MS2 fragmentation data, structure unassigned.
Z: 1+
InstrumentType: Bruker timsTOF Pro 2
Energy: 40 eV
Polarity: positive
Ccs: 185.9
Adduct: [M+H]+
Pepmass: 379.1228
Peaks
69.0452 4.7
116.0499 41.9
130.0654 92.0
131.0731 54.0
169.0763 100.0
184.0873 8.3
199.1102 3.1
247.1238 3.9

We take [M+H]+, so the intact neutral weighs 379.1228 - 1.0073 = 378.1155 Da.
Elemental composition C20H18N4O2S (+1.3 ppm, RDBE 14), picked from 142 formulas within 10 ppm.
With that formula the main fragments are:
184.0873 C11H10N3+, loss of C9H9NO2S
169.0763 C11H9N2+, loss of C9H10N2O2S
131.0731 C9H9N+, loss of C11H10N3O2S
130.0654 C9H8N+, loss of C11H11N3O2S
116.0499 C8H6N+, loss of C12H13N3O2S
69.0452 C3H5N2+, loss of C17H14N2O2S
Possible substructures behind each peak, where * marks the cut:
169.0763 *c1ccccc1CC(*)n1ccnc1
131.0731 *C1Cc2ccccc2N(*)C1
130.0654 *C1Cc2ccccc2N(*)C1
116.0499 *Cc1cccc(C#N)c1
Structure: N#Cc1cccc(CS(=O)(=O)N2CC(n3ccnc3)Cc3ccccc32)c1 (C20H18N4O2S).
